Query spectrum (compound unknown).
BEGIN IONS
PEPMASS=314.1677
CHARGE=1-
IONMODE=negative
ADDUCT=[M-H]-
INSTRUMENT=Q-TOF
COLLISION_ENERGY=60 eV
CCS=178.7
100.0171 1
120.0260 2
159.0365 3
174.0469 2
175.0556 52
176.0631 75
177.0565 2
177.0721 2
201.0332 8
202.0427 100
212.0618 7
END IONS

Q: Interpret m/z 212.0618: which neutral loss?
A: C6H14O
Q: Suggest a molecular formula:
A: C18H22FN3O
Q: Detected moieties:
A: amide; benzene ring; imidazole; aryl fluoride
Q: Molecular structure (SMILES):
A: Cn1cnc(-c2ccc(F)cc2)c1NC(=O)CCC1CCCC1
